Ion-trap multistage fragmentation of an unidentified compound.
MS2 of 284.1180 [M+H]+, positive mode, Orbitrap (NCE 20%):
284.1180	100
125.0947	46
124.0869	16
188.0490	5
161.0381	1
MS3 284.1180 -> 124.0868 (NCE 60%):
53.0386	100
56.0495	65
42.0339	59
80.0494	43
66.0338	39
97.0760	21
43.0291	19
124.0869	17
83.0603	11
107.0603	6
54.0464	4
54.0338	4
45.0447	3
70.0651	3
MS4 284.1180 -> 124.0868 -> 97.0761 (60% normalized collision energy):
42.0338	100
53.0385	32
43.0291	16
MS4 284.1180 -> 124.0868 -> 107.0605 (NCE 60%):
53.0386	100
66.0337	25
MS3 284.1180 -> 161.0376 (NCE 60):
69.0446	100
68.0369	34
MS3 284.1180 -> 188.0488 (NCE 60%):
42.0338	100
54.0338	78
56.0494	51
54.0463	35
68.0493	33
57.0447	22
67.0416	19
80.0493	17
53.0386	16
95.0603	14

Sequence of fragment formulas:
C11H18N5O2S+ -(C5H8N2O2S)-> C6H10N3+ -(CHN)-> C5H9N2+
C11H18N5O2S+ -(C5H8N2O2S)-> C6H10N3+ -(H3N)-> C6H7N2+
C11H18N5O2S+ -(C6H9N3)-> C5H9N2O2S+
C11H18N5O2S+ -(C5H8N2)-> C6H10N3O2S+
Assigned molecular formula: C11H17N5O2S
Putative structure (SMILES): CCn1cc(S(=O)(=O)Nc2c(C)c(C)nn2C)cn1
